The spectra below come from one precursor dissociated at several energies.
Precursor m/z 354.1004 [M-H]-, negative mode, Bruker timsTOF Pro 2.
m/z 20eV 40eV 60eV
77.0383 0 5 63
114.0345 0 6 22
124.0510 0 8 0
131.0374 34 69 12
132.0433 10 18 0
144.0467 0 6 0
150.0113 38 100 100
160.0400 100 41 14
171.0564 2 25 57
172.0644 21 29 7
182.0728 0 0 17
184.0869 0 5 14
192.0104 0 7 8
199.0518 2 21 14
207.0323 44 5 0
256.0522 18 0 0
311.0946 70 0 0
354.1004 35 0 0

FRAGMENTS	199.0518 C11H7N2O2-; 184.0869 C11H10N3-; 182.0728 C11H8N3-; 171.0564 C10H7N2O-; 150.0113 C8H5ClN-; 114.0345 C8H4N-; 77.0383 C6H5-
FORMULA	C19H18ClN3O2
NAME	1-[(3-chlorophenyl)methyl]-1-methyl-3-(3-methyl-5-phenyl-1,2-oxazol-4-yl)urea
SMILES	Cc1noc(-c2ccccc2)c1NC(=O)N(C)Cc1cccc(Cl)c1
